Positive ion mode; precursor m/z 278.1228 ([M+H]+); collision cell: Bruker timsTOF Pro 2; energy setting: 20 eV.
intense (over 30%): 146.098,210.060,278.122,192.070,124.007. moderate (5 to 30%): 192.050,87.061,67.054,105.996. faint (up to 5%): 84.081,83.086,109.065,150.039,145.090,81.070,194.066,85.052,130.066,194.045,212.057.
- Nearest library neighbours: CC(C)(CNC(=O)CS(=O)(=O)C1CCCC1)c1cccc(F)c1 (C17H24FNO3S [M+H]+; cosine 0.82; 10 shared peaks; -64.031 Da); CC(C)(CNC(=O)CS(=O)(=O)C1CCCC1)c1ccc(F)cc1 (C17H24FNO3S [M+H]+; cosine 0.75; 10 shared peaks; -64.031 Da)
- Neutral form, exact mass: 277.1148
- Candidate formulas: C12H18ClF2N3 (-0.8 ppm), C7H15F4N5O2 (-2.4 ppm), C12H20FNO3S (+2.6 ppm), C9H18F3NO5 (+6.6 ppm), C10H20ClN5S (+9.8 ppm); 16 CHNOPSFCl formulas within 10 ppm
- Which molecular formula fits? C12H20FNO3S
- Major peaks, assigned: 210.060 C7H13FNO3S+, 192.070 C7H14NO3S+, 192.050 C7H11FNO2S+, 146.098 C7H13FNO+, 124.007 C2H6NO3S+, 105.996 C2H4NO2S+, 87.061 C5H8F+, 67.054 C5H7+
- Molecular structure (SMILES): C1CCCC1S(=O)(=O)CC(=O)NC1CC(CF)C1
